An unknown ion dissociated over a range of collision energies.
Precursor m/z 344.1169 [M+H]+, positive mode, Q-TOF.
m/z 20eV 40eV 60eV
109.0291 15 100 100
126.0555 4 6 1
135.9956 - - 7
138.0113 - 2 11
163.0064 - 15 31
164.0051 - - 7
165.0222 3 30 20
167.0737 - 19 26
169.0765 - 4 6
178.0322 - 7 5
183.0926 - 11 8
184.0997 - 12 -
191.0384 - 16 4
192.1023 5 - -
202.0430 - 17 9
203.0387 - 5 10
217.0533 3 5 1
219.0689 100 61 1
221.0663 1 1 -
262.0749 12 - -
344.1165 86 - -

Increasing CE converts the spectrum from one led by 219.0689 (C12H12ClN2+) to one led by 109.0291 (C6H5O2+).
Main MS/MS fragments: 262.0749 C13H13ClN3O+, 219.0689 C12H12ClN2+, 202.0430 C12H9ClN+, 191.0384 C10H8ClN2+, 184.0997 C12H12N2+, 167.0737 C12H9N+, 165.0222 C8H6ClN2+, 163.0064 C8H4ClN2+. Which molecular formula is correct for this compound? C18H18ClN3O2. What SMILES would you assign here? Cc1ccc(C(=O)NC2CCN(c3ccc(Cl)cc3C#N)CC2)o1.
